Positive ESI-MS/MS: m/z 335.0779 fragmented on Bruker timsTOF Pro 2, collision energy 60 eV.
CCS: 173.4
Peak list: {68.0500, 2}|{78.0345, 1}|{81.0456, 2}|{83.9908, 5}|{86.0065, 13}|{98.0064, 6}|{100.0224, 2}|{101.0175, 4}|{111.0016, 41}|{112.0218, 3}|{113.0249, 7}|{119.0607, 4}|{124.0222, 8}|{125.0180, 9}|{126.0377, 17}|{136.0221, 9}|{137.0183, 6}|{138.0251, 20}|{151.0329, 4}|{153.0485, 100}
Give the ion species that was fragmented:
[M+H]+
What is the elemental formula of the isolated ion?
C15H13F2N4OS+
Fragment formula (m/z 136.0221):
C7H6NS+
What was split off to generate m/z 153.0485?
C8H4F2N2O
What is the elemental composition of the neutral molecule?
C15H12F2N4OS
Double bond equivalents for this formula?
11
What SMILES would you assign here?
c1(N2CCCC2c2nc(-c3ccc(F)c(F)c3)no2)nccs1
Compound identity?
3-(3,4-difluorophenyl)-5-[1-(1,3-thiazol-2-yl)pyrrolidin-2-yl]-1,2,4-oxadiazole
